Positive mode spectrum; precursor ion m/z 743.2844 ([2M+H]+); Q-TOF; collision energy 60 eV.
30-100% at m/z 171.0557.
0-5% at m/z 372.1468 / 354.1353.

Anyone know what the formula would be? C21H17N5O2. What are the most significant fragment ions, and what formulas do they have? 171.0557 C10H7N2O+. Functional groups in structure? amide, benzene ring, pyrazole, pyrimidine. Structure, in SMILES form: Cc1cc(Oc2ncccn2)ccc1NC(=O)c1ccn(-c2ccccc2)n1.
